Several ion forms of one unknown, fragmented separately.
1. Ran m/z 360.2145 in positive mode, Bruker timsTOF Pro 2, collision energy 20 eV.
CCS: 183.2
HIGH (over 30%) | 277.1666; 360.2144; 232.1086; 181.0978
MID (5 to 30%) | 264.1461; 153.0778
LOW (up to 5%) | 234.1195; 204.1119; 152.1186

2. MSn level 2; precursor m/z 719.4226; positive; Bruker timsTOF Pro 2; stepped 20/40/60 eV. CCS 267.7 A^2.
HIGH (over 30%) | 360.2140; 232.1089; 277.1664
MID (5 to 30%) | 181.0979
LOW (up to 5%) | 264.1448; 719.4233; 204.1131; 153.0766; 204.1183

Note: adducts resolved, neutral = 359.2072 from 360.2145 as [M+H]+; 359.2077 from 719.4226 as [2M+H]+.
FORMULA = C17H25N7O2
FRAGMENTS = from the [M+H]+ precursor, 277.1666 C14H21N4O2+; 264.1461 C12H18N5O2+; 232.1086 C12H14N3O2+; 181.0978 C9H13N2O2+; 153.0778 C6H9N4O+
SMILES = C(Cn1cnnc1C)NC(=O)C1CC(=O)N(CC)C1c1cnn(C)c1C
